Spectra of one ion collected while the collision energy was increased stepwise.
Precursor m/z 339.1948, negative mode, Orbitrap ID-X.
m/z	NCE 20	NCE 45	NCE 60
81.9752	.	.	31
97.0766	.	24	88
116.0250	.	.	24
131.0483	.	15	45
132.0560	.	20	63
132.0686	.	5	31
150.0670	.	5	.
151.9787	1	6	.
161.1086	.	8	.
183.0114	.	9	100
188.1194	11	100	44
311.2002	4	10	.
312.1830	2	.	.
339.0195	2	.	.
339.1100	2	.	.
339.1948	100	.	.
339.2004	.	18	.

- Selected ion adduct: [M-H]-
- Main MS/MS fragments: 188.1194 C11H14N3-, 132.0560 C7H6N3-, 131.0483 C7H5N3-, 116.0250 C6H2N3-, 97.0766 C5H9N2-
- Formula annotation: C18H24N6O
- Elucidated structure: CCC(C)n1ncc2c(C(=O)Nc3c(C)nn(C)c3C)cc(C)nc21
